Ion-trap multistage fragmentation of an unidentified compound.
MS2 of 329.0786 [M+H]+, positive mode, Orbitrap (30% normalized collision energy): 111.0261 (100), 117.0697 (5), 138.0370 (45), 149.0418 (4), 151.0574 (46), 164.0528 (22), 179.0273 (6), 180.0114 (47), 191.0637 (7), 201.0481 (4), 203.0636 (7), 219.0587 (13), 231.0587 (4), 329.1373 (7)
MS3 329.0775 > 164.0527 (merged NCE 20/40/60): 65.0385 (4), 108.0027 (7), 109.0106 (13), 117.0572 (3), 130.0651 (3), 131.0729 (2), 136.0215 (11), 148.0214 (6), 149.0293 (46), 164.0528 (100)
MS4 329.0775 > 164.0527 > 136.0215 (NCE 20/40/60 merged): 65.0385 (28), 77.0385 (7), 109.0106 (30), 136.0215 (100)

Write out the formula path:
C17H17N2OS2+ -(C8H7NOS)-> C9H10NS+ -(C2H4)-> C7H6NS+
Formula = C17H16N2OS2
Smiles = O=C(c1nc2ccccc2s1)N(CCc1cccs1)C1CC1
